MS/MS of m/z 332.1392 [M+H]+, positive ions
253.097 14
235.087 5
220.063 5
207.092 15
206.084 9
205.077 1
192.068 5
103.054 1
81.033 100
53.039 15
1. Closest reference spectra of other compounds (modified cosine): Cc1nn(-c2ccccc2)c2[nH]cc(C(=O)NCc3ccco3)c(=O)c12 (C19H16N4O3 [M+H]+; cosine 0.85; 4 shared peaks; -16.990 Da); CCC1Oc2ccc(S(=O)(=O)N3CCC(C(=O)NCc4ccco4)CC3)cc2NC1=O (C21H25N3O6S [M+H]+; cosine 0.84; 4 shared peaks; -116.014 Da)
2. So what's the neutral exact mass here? 331.1321
3. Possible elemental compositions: C20H17N3O2 (-0.5 ppm), C15H20F3N3S (-3.3 ppm), C11H26ClN3O4S (-4.0 ppm), C9H20ClF2N7O2 (-4.8 ppm); 29 CHNOPSFCl formulas within 5 ppm
4. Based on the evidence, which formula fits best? C20H17N3O2
5. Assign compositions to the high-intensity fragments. 235.087 C15H11N2O+, 220.063 C14H8N2O+, 207.092 C14H11N2+, 206.084 C14H10N2+, 192.068 C13H8N2+, 81.033 C5H5O+, 53.039 C4H5+
6. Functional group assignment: amide, benzene ring, pyridine, furan, imidazole
7. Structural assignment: Cc1ccc(-c2c(C(=O)NCc3ccco3)nc3ccccn23)cc1
8. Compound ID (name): N-[(FURAN-2-YL)METHYL]-3-(4-METHYLPHENYL)IMIDAZO[1,2-A]PYRIDINE-2-CARBOXAMIDE
9. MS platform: Orbitrap ID-X
10. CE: NCE 60
